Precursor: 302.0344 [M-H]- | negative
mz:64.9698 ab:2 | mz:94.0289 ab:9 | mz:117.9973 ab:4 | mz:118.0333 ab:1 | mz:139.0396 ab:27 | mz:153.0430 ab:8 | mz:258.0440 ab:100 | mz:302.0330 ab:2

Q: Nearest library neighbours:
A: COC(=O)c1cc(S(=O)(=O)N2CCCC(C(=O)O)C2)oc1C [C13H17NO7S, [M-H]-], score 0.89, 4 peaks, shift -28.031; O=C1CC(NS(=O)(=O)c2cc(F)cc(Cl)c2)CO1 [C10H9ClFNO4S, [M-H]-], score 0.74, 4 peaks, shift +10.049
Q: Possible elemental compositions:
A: C11H13NO7S (+1.3 ppm), C12H12ClF2N3S (+2.7 ppm), C10H3F2N9O (-3.9 ppm), C10H14N3O4PS (-8.5 ppm), C11H14ClN3O3S (-9.1 ppm); 60 CHNOPSFCl formulas within 10 ppm
Q: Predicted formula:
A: C11H13NO7S
Q: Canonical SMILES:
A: COC(=O)c1cc(S(=O)(=O)N2CC(C(=O)O)C2)oc1C
Q: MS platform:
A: Bruker timsTOF Pro 2
Q: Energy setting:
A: 20/40/60 eV combined
Q: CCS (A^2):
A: 170.4
